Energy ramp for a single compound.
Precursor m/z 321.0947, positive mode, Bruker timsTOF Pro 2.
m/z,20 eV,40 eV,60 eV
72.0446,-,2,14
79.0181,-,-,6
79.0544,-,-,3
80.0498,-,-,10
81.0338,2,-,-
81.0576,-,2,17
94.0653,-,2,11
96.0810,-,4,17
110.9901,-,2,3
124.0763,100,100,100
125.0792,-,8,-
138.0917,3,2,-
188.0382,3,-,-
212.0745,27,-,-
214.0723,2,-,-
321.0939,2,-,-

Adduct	[M+H]+
Fragments	212.0745 C10H14NO2S+; 81.0576 C5H7N+; 80.0498 C5H6N+; 72.0446 C3H6NO+
Formula	C12H20N2O4S2
Smiles	CCCNC(=O)CSCc1ccc(S(=O)(=O)N(C)C)o1
